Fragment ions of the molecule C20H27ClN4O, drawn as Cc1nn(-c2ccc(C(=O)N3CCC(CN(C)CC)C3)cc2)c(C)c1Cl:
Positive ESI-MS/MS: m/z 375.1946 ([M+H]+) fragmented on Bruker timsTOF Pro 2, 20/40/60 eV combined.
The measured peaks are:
over 30%: 233.0490 375.1965. 5 to 30%: 164.0271 169.0756 170.0840 205.0527. up to 5%: 128.0505 129.0580.
